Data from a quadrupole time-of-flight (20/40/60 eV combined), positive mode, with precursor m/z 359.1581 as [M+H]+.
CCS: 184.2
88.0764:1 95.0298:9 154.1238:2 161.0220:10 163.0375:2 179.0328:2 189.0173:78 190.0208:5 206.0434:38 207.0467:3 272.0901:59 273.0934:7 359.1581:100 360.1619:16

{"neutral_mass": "358.1504", "candidate_formulas": "C12H27N2O8P (+0.9 ppm), C17H21F3N2O3 (+1.1 ppm), C13H20F2N8S (+2.4 ppm), C12H28Cl2N6S (+9.8 ppm); 73 CHNOPSFCl formulas within 10 ppm", "formula": "C17H21F3N2O3", "fragments": "272.0901 C13H13F3NO2+; 206.0434 C8H7F3NO2+; 189.0173 C8H4F3O2+", "name": "N-[(1R,2S)-2-(3-hydroxypyrrolidin-1-yl)cyclopentyl]-3-(trifluoromethoxy)benzamide", "smiles": "O=C(NC1CCCC1N1CCC(O)C1)c1cccc(OC(F)(F)F)c1"}
